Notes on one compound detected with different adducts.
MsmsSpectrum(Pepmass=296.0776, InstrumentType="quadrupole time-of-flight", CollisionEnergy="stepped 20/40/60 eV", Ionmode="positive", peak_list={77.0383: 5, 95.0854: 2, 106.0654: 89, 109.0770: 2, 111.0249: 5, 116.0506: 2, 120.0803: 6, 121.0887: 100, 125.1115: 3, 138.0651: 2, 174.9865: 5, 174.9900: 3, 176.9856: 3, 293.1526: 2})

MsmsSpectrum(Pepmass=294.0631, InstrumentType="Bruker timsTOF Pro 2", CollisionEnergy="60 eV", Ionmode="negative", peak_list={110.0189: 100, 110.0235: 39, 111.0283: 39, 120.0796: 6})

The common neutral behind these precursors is 295.0703 from 296.0776 as [M+H]+, 295.0704 from 294.0631 as [M-H]-.
FORMULA	C14H17NO2S2
FRAGMENTS	from the [M+H]+ precursor, 121.0887 C8H11N+; 120.0803 C8H10N+; 111.0249 C6H7S+; 106.0654 C7H8N+; 77.0383 C6H5+
NAME	N-(2-ethylphenyl)-2,5-dimethylthiophene-3-sulfonamide
SMILES	CCc1ccccc1NS(=O)(=O)c1cc(C)sc1C
